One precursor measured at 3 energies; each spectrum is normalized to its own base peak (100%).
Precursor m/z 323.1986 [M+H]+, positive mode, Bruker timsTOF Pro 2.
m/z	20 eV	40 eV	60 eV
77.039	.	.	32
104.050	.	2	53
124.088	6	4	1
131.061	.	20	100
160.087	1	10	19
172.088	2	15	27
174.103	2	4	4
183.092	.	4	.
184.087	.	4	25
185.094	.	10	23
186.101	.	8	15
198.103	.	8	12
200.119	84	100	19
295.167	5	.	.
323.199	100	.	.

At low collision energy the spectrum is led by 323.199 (C18H23N6+); at high energy, 131.061 (C8H7N2+) takes over.
fragments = 200.119 C12H14N3+, 198.103 C12H12N3+, 186.101 C11H12N3+, 185.094 C11H11N3+, 184.087 C11H10N3+, 172.088 C10H10N3+, 160.087 C9H10N3+, 131.061 C8H7N2+
formula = C18H22N6
smiles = Cc1cc(N2CCC(N(C)Cc3ncccn3)C2)c(C#N)c(C)n1
